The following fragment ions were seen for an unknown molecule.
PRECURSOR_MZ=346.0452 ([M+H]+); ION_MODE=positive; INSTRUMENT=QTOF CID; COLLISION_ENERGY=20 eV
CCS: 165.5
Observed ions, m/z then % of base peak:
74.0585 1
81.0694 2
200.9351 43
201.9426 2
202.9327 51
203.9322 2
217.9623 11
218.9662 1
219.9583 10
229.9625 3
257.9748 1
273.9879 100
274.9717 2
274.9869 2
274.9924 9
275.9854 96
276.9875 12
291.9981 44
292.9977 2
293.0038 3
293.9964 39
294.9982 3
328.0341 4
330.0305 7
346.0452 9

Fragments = 328.0341 C14H16BrFNO2+, 291.9981 C10H12BrFNO3+, 273.9879 C10H10BrFNO2+, 229.9625 C8H6BrFNO+, 217.9623 C7H6BrFNO+, 200.9351 C7H3BrFO+
Neutral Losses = H2O (water) to 328.0341
Formula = C14H17BrFNO3
Groups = amide, alcohol, benzene ring, aryl fluoride, aryl bromide
Smiles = O=C(NCC(O)COCC1CC1)c1c(F)cccc1Br
Name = 2-bromo-N-[3-(cyclopropylmethoxy)-2-hydroxypropyl]-6-fluorobenzamide
